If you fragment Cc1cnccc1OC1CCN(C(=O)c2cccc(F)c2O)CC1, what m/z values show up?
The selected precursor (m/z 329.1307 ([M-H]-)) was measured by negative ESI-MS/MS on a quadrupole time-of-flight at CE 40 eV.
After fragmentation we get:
mz,intensity,formula
107.038,6,C6H5NO-
108.046,100,C6H6NO-
111.025,4,C6H4FO-
220.079,9,C12H11FNO2-
CCS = 182.1
